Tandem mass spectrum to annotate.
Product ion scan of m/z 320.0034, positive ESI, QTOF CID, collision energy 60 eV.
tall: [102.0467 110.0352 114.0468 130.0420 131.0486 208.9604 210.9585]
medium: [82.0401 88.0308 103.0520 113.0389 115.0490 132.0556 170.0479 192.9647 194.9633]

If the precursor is [M+H]+, then M = 320.0034 - 1.0073 = 318.9961 Da.
Allowing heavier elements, C13H10BrN3O2 fits at +1.5 ppm (RDBE 10).
Observed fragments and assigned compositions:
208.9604 C9H6BrO+, loss of C4H5N3O
192.9647 C9H6Br+, loss of C4H5N3O2
130.0420 C7H4N3+, loss of C6H7BrO2
114.0468 C9H6+, loss of C4H5BrN3O2
113.0389 C9H5+, loss of C4H6BrN3O2
110.0352 C4H4N3O+, loss of C9H7BrO
102.0467 C8H6+, loss of C5H5BrN3O2
88.0308 C7H4+, loss of C6H7BrN3O2
82.0401 C3H4N3+, loss of C10H7BrO2
Identity: 6-bromo-N-(1H-pyrazol-3-yl)-2H-chromene-3-carboxamide, C13H10BrN3O2, structure O=C(Nc1cc[nH]n1)C1=Cc2cc(Br)ccc2OC1.
